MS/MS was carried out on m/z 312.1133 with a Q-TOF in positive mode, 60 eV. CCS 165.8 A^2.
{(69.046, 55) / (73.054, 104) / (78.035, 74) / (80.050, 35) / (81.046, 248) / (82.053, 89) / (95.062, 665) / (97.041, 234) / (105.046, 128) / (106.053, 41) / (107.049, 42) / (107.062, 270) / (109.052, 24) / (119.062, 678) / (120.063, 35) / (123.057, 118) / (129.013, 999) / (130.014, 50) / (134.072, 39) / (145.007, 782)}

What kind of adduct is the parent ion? [M+H]+. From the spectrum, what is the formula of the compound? C12H17N5O3S. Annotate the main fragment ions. 145.007 C4H5N2O2S+; 129.013 C4H5N2OS+; 119.062 C7H7N2+. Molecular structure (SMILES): c1cnc(C2CC(OC)CN2S(=O)(=O)c2cnn(C)c2)[nH]1.
